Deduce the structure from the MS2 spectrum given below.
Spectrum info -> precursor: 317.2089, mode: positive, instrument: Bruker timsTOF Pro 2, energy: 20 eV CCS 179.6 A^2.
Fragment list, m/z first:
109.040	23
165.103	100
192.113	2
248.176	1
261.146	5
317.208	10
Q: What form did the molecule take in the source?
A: [M+H]+
Q: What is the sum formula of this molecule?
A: C16H24N6O
Q: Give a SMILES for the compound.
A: Cc1nn(C(C)(C)C)cc1C(=O)N1CCCC(n2ccnn2)C1
